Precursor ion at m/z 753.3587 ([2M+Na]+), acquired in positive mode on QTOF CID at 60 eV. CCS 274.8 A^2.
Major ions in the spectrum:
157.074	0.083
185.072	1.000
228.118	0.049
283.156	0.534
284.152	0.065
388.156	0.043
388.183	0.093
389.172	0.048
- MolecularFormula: C20H23N5O2
- Write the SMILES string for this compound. Cc1cc(CN2CCN(C(=O)c3cnn(-c4ccccc4C)c3)CC2)no1
- Compound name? 1-[(5-methyl-1,2-oxazol-3-yl)methyl]-4-[1-(2-methylphenyl)-1H-pyrazole-4-carbonyl]piperazine
